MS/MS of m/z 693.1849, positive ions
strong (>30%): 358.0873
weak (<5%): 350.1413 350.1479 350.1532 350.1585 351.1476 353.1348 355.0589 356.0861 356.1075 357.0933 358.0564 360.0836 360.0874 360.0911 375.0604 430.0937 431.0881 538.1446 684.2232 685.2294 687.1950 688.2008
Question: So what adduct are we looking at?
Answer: [2M+Na]+
Question: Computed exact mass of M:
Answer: 335.0969
Question: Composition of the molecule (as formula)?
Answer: C17H15F2NO4
Question: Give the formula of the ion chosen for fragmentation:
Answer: C34H30F4N2NaO8+
Question: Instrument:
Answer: Bruker timsTOF Pro 2
Question: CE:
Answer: 20 eV
Question: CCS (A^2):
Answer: 242.8
